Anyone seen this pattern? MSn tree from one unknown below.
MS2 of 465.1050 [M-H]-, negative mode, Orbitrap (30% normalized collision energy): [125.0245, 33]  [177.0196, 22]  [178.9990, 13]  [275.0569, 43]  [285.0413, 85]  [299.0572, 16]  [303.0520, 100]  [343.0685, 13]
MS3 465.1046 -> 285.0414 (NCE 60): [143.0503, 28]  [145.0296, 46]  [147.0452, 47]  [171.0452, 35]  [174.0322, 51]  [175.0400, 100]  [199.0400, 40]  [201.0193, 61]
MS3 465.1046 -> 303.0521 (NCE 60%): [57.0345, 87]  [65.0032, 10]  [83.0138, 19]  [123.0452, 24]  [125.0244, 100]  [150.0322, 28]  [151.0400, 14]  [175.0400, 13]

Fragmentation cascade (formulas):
C21H21O12- -(C6H12O6)-> C15H9O6-
C21H21O12- -(C6H10O5)-> C15H11O7-
Question: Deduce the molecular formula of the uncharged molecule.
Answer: C21H22O12
Question: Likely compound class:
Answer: Phenylpropanoids and polyketides / Flavonoids
Question: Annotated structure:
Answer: O=C1c2c(O)cc(OC3OC(CO)C(O)C(O)C3O)cc2OC(c2ccc(O)c(O)c2)C1O
Question: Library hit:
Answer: Taxifolin 7-glucoside
